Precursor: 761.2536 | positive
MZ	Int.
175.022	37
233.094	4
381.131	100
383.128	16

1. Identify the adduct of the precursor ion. [2M+H]+
2. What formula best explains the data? C18H24N2O3S2
3. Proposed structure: Cc1ccc2sc(C(=O)N3CCCCC3CCNS(C)(=O)=O)cc2c1
4. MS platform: Bruker timsTOF Pro 2
5. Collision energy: 40 eV
6. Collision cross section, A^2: 263.4
